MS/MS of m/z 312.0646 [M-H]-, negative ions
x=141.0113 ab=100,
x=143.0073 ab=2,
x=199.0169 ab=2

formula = C14H16ClNO5
precursor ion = C14H15ClNO5-
smiles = Cc1c(Cl)cccc1OCC(=O)N1CCOCC1C(=O)O
instrument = Bruker timsTOF Pro 2
collision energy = 40 eV
ccs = 173.3
